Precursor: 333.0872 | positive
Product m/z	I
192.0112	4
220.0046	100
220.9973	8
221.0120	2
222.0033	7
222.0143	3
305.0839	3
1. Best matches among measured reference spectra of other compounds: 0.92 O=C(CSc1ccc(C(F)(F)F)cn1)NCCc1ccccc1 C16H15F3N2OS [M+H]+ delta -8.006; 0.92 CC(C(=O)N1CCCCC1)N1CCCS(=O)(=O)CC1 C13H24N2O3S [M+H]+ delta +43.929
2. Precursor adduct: [M+H-NH3]+
3. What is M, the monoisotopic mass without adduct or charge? 349.1072
4. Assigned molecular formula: C14H18F3N3O2S
5. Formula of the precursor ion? C14H16F3N2O2S+
6. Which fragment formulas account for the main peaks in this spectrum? 220.0046 C8H5F3NOS+
7. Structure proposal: c1nc(SCC(=O)NC(C(N)=O)C(C)(C)C)ccc1C(F)(F)F
8. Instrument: Bruker timsTOF Pro 2
9. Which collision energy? 20 eV
10. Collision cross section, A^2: 167.8
